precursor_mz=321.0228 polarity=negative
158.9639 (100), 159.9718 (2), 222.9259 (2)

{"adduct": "[M-H]-", "neutral_mass": "322.0310", "candidate_formulas": "C13H8ClF5N2 (+1.4 ppm), C12H16Cl2N2O2S (-2.7 ppm), C12H11N4O3PS (+3.5 ppm), C9H16ClFO7S (+3.6 ppm); 55 CHNOPSFCl formulas within 5 ppm", "formula": "C12H16Cl2N2O2S", "smiles": "O=S(=O)(Nc1cc(Cl)cc(Cl)c1)N1CCCCCC1", "instrument": "Orbitrap ID-X", "collision_energy": "NCE 60"}
